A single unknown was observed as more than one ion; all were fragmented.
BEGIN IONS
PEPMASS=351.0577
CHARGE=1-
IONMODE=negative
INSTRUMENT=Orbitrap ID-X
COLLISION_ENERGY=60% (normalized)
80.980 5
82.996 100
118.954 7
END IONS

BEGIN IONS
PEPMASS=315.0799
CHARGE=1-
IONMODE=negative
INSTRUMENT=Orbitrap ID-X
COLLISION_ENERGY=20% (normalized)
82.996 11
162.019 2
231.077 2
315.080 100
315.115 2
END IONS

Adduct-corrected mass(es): 316.0883 from 351.0577 as [M+Cl]-; 316.0872 from 315.0799 as [M-H]-.
{"formula": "C16H16N2O3S", "fragments": "from the [M-H]- precursor, 82.996 C4H3S-", "smiles": "N(C(=O)c1cccs1)c1ccc(C(=O)N2CCOCC2)cc1"}
